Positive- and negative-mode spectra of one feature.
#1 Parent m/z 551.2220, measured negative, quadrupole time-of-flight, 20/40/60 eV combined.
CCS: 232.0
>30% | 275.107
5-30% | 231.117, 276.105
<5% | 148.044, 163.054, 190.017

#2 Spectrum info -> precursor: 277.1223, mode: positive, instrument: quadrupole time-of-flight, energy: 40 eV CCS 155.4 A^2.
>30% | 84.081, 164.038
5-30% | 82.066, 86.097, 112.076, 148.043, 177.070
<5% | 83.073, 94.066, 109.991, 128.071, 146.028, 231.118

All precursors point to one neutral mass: 276.1146 from 551.2220 as [2M-H]-, 276.1150 from 277.1223 as [M+H]+.
Question: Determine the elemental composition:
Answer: C11H20N2O4S
Question: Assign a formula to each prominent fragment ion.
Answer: from the [M+H]+ precursor, 177.070 C6H13N2O2S+; 164.038 C5H10NO3S+; 148.043 C5H10NO2S+; 84.081 C5H10N+; 82.066 C5H8N+
Question: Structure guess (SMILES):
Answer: O=C(O)C1CCN(S(=O)(=O)N2CCCCC2)CC1
